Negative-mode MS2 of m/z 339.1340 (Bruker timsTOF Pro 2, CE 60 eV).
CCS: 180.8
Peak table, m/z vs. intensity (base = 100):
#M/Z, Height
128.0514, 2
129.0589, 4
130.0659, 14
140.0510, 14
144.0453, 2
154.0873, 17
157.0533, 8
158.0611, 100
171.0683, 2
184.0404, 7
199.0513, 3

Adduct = [M-H]-
Formula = C19H20N2O4
Groups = carboxylic acid, amide, phenol, benzene ring, pyridine, pyrrolidine
Smiles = Cc1c(C(=O)N2CC3CCCC3(C(=O)O)C2)c(O)nc2ccccc12
